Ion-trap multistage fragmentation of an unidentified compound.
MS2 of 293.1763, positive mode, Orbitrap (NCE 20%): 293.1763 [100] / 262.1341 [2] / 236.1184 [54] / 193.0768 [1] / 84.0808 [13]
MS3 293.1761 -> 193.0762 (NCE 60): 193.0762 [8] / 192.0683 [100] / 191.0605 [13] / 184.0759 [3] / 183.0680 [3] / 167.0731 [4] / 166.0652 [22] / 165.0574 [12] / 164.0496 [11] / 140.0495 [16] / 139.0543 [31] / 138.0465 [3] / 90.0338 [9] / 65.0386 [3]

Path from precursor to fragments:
C18H21N4+ -(C5H12N2)-> C13H9N2+
{"adduct": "[M+H]+", "formula": "C18H20N4", "name": "Deschloroclozapine", "smiles": "CN1CCN(C2=Nc3ccccc3Nc3ccccc32)CC1"}
